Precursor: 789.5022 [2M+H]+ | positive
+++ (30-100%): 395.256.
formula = C22H30N6O
precursor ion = C44H61N12O2+
fragments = 395.256 C22H31N6O+
instrument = Bruker timsTOF Pro 2
collision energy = 20 eV
ccs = 282.0
